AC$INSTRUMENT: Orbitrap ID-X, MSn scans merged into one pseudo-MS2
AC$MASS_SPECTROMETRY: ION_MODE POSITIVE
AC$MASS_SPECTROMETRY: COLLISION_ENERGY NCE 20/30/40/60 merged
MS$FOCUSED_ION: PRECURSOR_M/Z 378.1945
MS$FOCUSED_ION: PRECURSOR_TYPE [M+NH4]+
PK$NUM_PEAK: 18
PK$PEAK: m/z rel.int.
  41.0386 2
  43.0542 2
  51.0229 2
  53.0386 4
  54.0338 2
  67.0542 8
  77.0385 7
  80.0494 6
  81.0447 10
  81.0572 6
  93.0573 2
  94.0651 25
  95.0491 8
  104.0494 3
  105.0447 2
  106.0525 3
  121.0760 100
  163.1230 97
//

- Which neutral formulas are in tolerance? C11H21FN10OS (+0.6 ppm), C9H23F2N8O3P (+2.2 ppm), C14H29FO7S (-3.1 ppm), C18H24N4O2S (-3.7 ppm); 37 CHNOPSFCl formulas within 5 ppm
- Elemental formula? C18H24N4O2S
- Calculated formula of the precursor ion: C18H28N5O2S+
- Main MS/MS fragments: 121.0760 C7H9N2+, 95.0491 C6H7O+, 94.0651 C6H8N+, 81.0572 C5H7N+, 81.0447 C4H5N2+, 80.0494 C5H6N+, 77.0385 C6H5+, 67.0542 C5H7+
- What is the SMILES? CC(C)(c1ccccc1)c1nnc(NC(=O)N2CCCC(CO)C2)s1
